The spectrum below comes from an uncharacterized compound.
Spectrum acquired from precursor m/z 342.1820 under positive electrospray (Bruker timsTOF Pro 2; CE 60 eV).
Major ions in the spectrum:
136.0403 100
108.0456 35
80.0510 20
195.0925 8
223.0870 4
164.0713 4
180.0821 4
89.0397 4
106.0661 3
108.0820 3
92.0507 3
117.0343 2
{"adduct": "[M+H]+", "formula": "C19H23N3O3", "groups": "amide, benzene ring, pyridine", "smiles": "CCNC(=O)c1ccc(C)c(NC(=O)c2ccc(C)nc2OCC)c1"}
